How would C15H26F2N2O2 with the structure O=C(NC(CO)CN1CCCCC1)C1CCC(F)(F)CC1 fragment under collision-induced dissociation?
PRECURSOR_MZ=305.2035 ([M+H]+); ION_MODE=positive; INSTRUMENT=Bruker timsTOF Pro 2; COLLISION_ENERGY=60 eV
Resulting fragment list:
MZ  rel. int.  label
74.061  0.06  C3H8NO+
75.045  0.03
77.040  0.08
79.055  0.19
80.050  0.03
86.097  0.03  C5H12N+
98.097  0.11  C6H12N+
99.061  0.35  C6H8F+
110.061  0.05
124.113  0.03  C8H14N+
126.072  0.03  C7H9FN+
128.071  1.00  C6H10NO2+
200.109  0.11  C10H15FNO2+
Ion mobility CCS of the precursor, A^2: 173.5
